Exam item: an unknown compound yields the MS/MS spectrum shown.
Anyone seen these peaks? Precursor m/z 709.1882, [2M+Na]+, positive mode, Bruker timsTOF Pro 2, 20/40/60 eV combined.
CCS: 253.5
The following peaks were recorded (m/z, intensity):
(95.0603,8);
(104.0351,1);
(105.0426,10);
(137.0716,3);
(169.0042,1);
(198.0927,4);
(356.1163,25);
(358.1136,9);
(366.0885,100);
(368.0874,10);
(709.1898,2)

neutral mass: 343.0991
precursor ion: C34H34N6NaO6S2+
fragments: 366.0885 C17H17N3NaO3S+; 105.0426 C4H6N2Na+
formula: C17H17N3O3S
rdbe: 11
groups: aniline nitrogen, sulfonamide, benzene ring, imidazole
name: N,1-dimethyl-N-(4-phenoxyphenyl)-1H-imidazole-4-sulfonamide
smiles: CN(c1ccc(Oc2ccccc2)cc1)S(=O)(=O)c1cn(C)cn1
